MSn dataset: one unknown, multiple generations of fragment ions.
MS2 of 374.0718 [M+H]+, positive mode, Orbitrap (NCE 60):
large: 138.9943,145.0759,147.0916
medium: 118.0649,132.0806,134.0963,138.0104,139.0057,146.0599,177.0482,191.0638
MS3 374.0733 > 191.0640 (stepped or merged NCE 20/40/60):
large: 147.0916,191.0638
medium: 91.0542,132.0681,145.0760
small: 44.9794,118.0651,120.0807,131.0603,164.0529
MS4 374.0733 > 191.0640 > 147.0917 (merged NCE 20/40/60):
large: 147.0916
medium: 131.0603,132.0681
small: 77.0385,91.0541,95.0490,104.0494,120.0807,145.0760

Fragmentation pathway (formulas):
C18H17ClN3O2S+ -(C8H6ClNO2)-> C10H11N2S+ -(CS)-> C9H11N2+
Question: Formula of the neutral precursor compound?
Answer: C18H16ClN3O2S
Question: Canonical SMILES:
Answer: Cc1ccc(C)c(N2C(=O)CSC2=NNC(=O)c2ccccc2Cl)c1
